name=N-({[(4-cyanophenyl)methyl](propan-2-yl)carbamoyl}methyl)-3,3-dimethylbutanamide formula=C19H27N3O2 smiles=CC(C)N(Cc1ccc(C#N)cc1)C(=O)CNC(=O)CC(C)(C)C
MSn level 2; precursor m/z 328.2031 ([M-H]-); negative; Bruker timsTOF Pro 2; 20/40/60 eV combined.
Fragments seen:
285.149	100	C16H19N3O2-
328.203	87	C19H26N3O2-
173.108	50	C11H13N2-
130.053	9	C8H6N2-
116.050	6	C8H6N-
114.091	5	C6H12NO-
CCS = 193.6
